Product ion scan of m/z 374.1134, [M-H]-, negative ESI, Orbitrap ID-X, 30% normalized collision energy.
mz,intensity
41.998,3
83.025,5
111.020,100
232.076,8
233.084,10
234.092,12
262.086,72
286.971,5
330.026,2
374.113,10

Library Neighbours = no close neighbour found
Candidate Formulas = C21H17N3O4 (-3.3 ppm), C13H19ClFN7O3 (-4.0 ppm), C24H19ClFN (+4.5 ppm), C21H23ClFNS (-4.5 ppm); 58 CHNOPSFCl formulas within 5 ppm
Formula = C21H17N3O4
Fragments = 262.086 C17H12NO2-, 234.092 C16H12NO-, 111.020 C4H3N2O2-
Rdbe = 15
Smiles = O=C1NCC(=O)N2C1Cc1c([nH]c3ccccc13)C2c1ccc2c(c1)OCO2
Name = Nortadalafil
